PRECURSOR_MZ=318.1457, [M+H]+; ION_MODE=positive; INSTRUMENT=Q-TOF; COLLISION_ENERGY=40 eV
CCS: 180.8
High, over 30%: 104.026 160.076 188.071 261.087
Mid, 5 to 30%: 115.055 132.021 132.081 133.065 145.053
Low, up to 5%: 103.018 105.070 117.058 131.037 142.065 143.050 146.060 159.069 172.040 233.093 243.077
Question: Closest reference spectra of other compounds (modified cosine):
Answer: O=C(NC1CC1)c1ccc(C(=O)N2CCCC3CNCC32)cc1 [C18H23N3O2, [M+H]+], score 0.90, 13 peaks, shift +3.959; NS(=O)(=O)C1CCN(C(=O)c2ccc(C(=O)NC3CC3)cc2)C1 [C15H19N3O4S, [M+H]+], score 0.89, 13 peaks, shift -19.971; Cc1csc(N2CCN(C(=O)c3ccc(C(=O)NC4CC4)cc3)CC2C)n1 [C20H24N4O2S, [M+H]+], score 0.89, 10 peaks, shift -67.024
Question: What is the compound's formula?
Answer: C16H19N3O4
Question: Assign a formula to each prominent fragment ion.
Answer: 261.087 C13H13N2O4+, 188.071 C11H10NO2+, 160.076 C10H10NO+, 145.053 C9H7NO+, 132.081 C9H10N+
Question: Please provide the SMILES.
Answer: NC(=O)C1CN(C(=O)c2ccc(C(=O)NC3CC3)cc2)CCO1
Question: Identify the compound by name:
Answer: 4-[4-(cyclopropylcarbamoyl)benzoyl]morpholine-2-carboxamide
